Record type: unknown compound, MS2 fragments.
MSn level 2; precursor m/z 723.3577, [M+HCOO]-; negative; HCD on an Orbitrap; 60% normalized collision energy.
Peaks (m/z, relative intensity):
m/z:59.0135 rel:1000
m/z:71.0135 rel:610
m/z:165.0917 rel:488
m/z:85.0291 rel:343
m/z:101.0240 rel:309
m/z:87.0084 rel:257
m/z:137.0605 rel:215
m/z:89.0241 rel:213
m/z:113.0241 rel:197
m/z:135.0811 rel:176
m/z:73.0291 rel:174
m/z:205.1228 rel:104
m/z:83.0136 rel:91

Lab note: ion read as [M+HCOO]-, so M = 723.3577 - 44.9982 = 678.3595 Da.
Note: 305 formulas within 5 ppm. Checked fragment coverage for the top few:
C37H56Cl2F4O2 +0.2 ppm, 100%
C33H54N6O5S2 -0.3 ppm, 100%
C38H48F2N4O5 +0.3 ppm, 100%
C34H53F3O10 +0.6 ppm, 100%
C36H54O12 -3.0 ppm, 100%
Result: C36H54O12 (-3.0 ppm, RDBE 10). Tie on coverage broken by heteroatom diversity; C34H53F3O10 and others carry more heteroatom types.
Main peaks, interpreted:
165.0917 C10H13O2-, loss of C27H42O12
137.0605 C8H9O2-, loss of C29H46O12
101.0240 C4H5O3-, loss of C33H50O11
87.0084 C3H3O3-, loss of C34H52O11
85.0291 C4H5O2-, loss of C33H50O12
71.0135 C3H3O2-, loss of C34H52O12
59.0135 C2H3O2-, loss of C35H52O12; acetate or sugar cross-ring ion
Candidate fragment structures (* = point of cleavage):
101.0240 *C(O)C(O)C(*)CO
71.0135 *C(=O)C(*)(C)O
Origin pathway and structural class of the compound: Terpenoids; Triterpenoids; Cucurbitane triterpenoids
Reported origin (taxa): Picrorhiza kurrooa, Bryonia cretica
We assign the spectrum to arvenin III, formula C36H54O12, SMILES CC(C)(O)C=CC(=O)C(C)(O)C1C(O)CC2(C)C3CC=C4C(CC(OC5OC(CO)C(O)C(O)C5O)C(=O)C4(C)C)C3(C)C(=O)CC12C.
